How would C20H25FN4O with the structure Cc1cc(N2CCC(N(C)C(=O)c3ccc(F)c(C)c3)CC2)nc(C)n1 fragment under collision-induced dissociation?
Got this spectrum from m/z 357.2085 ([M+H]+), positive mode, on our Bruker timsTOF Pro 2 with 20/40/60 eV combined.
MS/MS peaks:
107.061 4 C6H7N2+
108.068 3 C6H8N2+
109.045 9 C7H6F+
136.088 66
137.040 42 C8H6FO+
162.103 5 C9H12N3+
190.135 34
234.129 2 C14H17FNO+
357.210 100 C20H26FN4O+
CCS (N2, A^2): 195.7
